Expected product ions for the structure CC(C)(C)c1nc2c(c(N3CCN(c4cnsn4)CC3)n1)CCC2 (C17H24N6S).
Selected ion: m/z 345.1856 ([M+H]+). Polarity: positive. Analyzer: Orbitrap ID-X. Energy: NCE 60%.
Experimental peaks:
over 30%: 191.1290
5 to 30%: 112.0212, 217.1450 [C12H17N4+]
up to 5%: 70.9946, 149.0819, 165.1134, 189.1134, 345.1878
